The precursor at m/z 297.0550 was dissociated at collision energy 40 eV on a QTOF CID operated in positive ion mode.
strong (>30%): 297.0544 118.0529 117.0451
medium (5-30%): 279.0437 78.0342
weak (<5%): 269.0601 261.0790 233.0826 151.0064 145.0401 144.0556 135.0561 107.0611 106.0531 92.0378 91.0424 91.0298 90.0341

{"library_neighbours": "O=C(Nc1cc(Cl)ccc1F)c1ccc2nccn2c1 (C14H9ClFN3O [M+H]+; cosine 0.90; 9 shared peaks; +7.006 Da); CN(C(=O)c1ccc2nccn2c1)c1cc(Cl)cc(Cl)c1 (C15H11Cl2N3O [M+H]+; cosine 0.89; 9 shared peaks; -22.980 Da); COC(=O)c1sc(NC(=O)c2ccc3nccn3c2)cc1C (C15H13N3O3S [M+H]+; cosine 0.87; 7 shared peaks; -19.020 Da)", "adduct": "[M+H]+", "formula": "C15H9ClN4O", "fragments": "279.0437 C15H8ClN4+; 145.0401 C8H5N2O+; 118.0529 C7H6N2+; 117.0451 C7H5N2+", "neutral_losses": "H2O (water) to 279.0437", "smiles": "O=C(Nc1ccc(Cl)c(C#N)c1)c1ccc2nccn2c1"}
